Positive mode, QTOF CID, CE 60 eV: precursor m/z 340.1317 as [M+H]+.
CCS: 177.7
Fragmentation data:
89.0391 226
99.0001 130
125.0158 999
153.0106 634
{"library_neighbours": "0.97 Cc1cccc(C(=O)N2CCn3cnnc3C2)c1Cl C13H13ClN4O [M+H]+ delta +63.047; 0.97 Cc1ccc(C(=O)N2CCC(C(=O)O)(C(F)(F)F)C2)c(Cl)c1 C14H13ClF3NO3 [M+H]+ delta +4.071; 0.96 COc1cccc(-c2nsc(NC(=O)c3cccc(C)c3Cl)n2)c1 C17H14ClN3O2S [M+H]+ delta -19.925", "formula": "C17H22ClNO4", "fragments": "153.0106 C8H6ClO+, 125.0158 C7H6Cl+, 89.0391 C7H5+", "diagnostic_ions": "125.0158 = chlorobenzyl", "smiles": "CCOC(=O)C(NC(=O)c1ccc(C)cc1Cl)C1CCOCC1"}
